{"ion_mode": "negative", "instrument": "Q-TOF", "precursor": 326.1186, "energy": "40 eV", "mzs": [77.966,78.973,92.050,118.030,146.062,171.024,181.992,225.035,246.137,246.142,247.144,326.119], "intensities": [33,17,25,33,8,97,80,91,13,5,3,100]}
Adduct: [M-H]-
Formula: C14H21N3O4S
Smiles: CC1CN(C(C)C(=O)Nc2ccc(S(N)(=O)=O)cc2)CCO1
